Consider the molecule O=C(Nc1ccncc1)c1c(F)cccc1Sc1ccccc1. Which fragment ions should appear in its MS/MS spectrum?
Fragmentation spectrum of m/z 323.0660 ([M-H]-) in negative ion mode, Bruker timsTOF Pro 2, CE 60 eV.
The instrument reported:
109.0119 : 0.570
127.0019 : 1.000
181.0123 : 0.527
183.0267 : 0.032
201.0176 : 0.053
203.0343 : 0.031
CCS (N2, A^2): 175.4
